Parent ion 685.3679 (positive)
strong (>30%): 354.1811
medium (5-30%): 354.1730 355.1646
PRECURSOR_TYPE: [2M+Na]+. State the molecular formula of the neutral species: C18H25N3O3. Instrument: Bruker timsTOF Pro 2. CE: 40 eV. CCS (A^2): 256.4.
